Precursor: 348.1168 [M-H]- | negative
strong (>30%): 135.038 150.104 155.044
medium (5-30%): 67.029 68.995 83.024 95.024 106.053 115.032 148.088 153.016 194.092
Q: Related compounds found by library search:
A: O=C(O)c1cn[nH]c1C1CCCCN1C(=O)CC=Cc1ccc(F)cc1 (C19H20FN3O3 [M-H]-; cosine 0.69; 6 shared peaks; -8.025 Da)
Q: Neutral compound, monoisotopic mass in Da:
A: 349.1238
Q: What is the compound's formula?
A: C17H17F2N3O3
Q: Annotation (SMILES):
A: O=C(O)c1cn[nH]c1C1CCCCN1C(=O)Cc1cccc(F)c1F
Q: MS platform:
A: Bruker timsTOF Pro 2
Q: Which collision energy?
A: 60 eV
Q: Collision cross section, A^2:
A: 175.7
